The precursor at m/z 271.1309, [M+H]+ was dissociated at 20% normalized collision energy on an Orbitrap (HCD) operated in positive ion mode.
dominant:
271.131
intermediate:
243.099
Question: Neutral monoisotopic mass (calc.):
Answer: 270.1229
Question: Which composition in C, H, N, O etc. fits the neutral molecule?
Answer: C13H14N6O
Question: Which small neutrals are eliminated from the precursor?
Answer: C2H4 (ethylene) to 243.099
Question: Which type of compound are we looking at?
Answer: Pyridines and derivatives / Pyrazolylpyridines
Question: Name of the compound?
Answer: voxtalisib
Question: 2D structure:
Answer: CCn1c(=O)c(-c2ccn[nH]2)cc2c(C)nc(N)nc21
